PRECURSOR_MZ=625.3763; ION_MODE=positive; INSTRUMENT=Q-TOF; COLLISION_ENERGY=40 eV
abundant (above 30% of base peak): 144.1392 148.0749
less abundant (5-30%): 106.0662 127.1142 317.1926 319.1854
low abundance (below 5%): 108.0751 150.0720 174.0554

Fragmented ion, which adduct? [2M+H]+. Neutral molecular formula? C19H24N2O2. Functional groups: amide, secondary amine, benzene ring. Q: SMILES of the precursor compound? CCOCc1ccc(CNCc2ccc(NC(C)=O)cc2)cc1.
